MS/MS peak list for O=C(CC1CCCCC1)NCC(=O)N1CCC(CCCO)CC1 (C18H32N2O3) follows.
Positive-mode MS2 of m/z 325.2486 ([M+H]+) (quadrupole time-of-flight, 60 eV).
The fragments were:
144.139 100 C8H18NO+
97.102 18 C7H13+
126.128 6 C8H16N+
84.082 5 C5H10N+
81.071 4 C6H9+
125.096 3 C8H13O+
CCS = 190.9
